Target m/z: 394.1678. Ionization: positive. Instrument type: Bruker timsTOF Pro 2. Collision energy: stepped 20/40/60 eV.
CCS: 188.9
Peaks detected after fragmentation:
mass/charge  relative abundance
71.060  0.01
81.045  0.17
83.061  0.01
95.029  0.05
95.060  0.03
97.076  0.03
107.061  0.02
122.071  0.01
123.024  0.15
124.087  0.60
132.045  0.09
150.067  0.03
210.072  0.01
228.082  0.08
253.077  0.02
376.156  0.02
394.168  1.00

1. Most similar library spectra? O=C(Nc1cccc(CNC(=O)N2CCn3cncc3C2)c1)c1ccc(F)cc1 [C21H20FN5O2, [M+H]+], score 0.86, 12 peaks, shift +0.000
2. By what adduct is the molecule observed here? [M+H]+
3. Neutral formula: C21H20FN5O2
4. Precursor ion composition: C21H21FN5O2+
5. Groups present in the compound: amide, urea, benzene ring, imidazole, aryl fluoride
6. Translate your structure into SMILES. O=C(Nc1cccc(CNC(=O)N2CCn3cncc3C2)c1)c1cccc(F)c1
